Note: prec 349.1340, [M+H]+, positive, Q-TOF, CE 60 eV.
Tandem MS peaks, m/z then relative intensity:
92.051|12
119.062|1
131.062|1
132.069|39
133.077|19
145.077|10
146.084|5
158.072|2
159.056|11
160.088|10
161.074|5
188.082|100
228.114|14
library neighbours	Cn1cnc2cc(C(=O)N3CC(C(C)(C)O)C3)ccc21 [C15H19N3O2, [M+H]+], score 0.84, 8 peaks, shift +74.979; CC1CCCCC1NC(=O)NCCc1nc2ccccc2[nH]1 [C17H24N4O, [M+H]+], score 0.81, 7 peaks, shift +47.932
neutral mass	348.1256
candidate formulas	C13H27ClF2N2S2 (-1.4 ppm), C14H22F5O2P (-3.0 ppm), C16H20N4O3S (+3.2 ppm), C8H16F4N8O3 (-4.1 ppm), C9H14F6N8 (+6.2 ppm); 86 CHNOPSFCl formulas within 10 ppm
formula	C16H20N4O3S
fragments	228.114 C13H14N3O+; 188.082 C10H10N3O+; 159.056 C9H7N2O+; 133.077 C8H9N2+; 132.069 C8H8N2+
smiles	Cc1ccc2ncc(C(=O)N3CCC(S(=O)(=O)NC4CC4)C3)n2c1
